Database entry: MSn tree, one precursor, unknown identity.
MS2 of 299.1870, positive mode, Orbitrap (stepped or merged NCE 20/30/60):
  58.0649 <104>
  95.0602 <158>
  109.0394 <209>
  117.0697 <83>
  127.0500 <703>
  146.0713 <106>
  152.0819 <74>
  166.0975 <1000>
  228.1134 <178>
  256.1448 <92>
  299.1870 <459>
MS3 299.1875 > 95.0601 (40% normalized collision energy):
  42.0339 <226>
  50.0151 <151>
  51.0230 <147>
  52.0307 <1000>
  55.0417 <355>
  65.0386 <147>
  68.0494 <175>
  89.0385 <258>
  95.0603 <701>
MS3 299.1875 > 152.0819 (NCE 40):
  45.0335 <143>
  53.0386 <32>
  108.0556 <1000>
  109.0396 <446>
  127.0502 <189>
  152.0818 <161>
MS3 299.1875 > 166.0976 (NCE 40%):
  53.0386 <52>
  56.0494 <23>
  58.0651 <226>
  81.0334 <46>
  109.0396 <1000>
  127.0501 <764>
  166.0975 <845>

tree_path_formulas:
C17H23N4O+ -(C12H16N2O)-> C5H7N2+
C17H23N4O+ -(C10H13N)-> C7H10N3O+
C17H23N4O+ -(C9H11N)-> C8H12N3O+
Ionized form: [M+H]+. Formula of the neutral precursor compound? C17H22N4O. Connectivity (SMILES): Cc1cc(C(=O)N2CCN(C)C(Cc3ccccc3)C2)n[nH]1.
